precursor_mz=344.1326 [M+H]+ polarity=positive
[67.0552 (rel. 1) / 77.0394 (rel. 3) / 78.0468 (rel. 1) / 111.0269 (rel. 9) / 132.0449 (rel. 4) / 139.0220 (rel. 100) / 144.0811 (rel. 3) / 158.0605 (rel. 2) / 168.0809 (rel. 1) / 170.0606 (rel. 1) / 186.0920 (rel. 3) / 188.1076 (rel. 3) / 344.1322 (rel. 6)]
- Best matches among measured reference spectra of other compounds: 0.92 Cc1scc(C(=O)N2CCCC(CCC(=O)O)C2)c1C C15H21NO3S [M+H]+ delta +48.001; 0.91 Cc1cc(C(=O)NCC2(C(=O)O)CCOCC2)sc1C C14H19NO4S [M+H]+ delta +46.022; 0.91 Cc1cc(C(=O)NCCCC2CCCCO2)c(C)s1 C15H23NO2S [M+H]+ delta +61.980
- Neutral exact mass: 343.1242
- Which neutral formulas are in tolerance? C17H15F2N5O (+2.5 ppm), C19H21NO3S (+3.2 ppm), C10H21N3O10 (+7.7 ppm), C16H17N5O4 (-8.0 ppm); 58 CHNOPSFCl formulas within 10 ppm
- Predicted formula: C19H21NO3S
- Precursor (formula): C19H22NO3S+
- Assigned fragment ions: 188.1076 C12H14NO+; 139.0220 C7H7OS+; 132.0449 C8H6NO+; 111.0269 C6H7S+; 77.0394 C6H5+
- Hallmark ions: 77.0394 = phenyl
- Candidate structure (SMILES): Cc1cc(C(=O)N2CC(CCC(=O)O)Cc3ccccc32)c(C)s1
- Which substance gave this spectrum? 3-[1-(2,5-dimethylthiophene-3-carbonyl)-1,2,3,4-tetrahydroquinolin-3-yl]propanoic acid
- Instrument: Bruker timsTOF Pro 2
- Collision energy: stepped 20/40/60 eV
- CCS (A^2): 177.7
